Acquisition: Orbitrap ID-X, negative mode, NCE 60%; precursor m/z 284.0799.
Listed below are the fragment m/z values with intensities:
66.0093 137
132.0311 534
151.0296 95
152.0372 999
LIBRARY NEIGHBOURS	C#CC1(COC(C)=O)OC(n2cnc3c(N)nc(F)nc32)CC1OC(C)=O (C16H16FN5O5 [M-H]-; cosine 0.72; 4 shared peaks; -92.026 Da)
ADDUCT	[M-H]-
CANDIDATE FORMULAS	C7H17Cl2N7O (0.0 ppm), C8H14F3N5OS (+0.2 ppm), C10H12FN5O4 (-0.5 ppm), C11H16N3O4P (-2.3 ppm), C7H13F2N5O5 (-4.6 ppm); 13 CHNOPSFCl formulas within 5 ppm
FORMULA	C10H12FN5O4
FRAGMENTS	152.0372 C5H3FN5-, 132.0311 C5H2N5-
CLASS	Nucleosides, nucleotides, and analogues / Purine nucleosides
NAME	Fludarabine
SMILES	Nc1nc(F)nc2c1ncn2C1OC(CO)C(O)C1O
